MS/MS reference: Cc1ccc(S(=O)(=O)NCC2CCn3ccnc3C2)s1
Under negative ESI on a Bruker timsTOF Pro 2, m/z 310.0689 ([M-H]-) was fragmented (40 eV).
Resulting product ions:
[175.9843,100] <C5H6NO2S2->|[97.0122,38] <C5H5S->|[77.9661,23] <NO2S->|[121.0763,12] <C7H9N2->|[150.1046,7] <C8H12N3->|[160.9736,5] <C5H5O2S2->|[310.0693,4] <C13H16N3O2S2->|[80.0381,3] <C4H4N2->|[111.0159,3]
Ion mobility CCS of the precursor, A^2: 173.8
